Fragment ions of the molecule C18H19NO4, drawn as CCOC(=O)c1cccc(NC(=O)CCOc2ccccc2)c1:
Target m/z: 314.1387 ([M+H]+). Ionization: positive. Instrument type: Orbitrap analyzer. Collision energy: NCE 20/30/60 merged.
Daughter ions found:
149.059,100|166.086,74|107.049,49|268.097,25|120.044,20|79.054,18|95.049,17|94.065,17
